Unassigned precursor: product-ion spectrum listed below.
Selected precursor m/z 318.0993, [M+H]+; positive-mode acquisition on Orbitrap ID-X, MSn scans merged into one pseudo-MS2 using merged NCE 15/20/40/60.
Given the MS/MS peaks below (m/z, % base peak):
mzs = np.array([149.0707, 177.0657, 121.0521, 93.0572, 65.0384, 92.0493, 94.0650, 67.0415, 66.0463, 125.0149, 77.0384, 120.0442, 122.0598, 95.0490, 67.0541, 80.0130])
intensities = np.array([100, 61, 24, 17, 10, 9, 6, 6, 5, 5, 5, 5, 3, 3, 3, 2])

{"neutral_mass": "317.0931", "precursor_ion": "C16H17ClN3O2+", "fragments": "177.0657 C9H9N2O2+, 149.0707 C8H9N2O+, 125.0149 C7H6Cl+, 120.0442 C7H6NO+, 77.0384 C6H5+", "diagnostic_ions": "125.0149 = chlorobenzyl, 77.0384 = phenyl", "formula": "C16H16ClN3O2", "rdbe": "10", "smiles": "O=C(Cn1nc(C2CC2)ccc1=O)NCc1ccc(Cl)cc1"}
